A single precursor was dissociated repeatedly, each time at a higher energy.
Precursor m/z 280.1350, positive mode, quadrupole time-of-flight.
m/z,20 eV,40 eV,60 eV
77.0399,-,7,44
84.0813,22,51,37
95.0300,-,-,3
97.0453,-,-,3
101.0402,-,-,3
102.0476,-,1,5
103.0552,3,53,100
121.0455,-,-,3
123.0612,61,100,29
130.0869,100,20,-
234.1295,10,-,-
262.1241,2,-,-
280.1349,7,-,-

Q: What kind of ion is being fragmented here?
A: [M+H]+
Q: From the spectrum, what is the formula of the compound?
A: C15H18FNO3
Q: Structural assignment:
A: CC(C(=O)N1CCCCC1C(=O)O)c1ccccc1F
